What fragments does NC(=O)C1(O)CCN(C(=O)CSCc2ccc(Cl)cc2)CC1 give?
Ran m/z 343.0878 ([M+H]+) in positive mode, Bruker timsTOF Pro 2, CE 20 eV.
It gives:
LARGE [30-100%] | 125.016 [C7H6Cl+],145.097 [C6H13N2O2+],343.087 [C15H20ClN2O3S+]
MEDIUM [5-30%] | 127.087 [C6H11N2O+]
SMALL [0-5%] | 98.061 [C5H8NO+],110.059 [C6H8NO+],298.068 [C14H17ClNO2S+]
